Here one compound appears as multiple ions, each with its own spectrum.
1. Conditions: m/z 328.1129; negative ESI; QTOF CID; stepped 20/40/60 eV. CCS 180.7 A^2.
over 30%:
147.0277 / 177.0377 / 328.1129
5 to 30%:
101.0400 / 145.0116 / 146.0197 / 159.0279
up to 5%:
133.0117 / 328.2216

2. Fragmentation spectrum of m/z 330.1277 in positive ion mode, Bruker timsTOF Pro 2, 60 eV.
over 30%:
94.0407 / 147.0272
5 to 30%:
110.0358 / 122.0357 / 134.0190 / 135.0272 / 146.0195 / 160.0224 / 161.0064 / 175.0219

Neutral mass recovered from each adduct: 329.1202 from 328.1129 as [M-H]-, 329.1204 from 330.1277 as [M+H]+.
{"formula": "C17H19N3O2S", "fragments": "from the [M-H]- precursor, 177.0377 C10H9OS-; 159.0279 C10H7S-; 147.0277 C9H7S-; 146.0197 C9H6S-; 145.0116 C9H5S-", "smiles": "COCc1c(C(=O)Nc2ccnn2C(C)C)sc2ccccc12"}
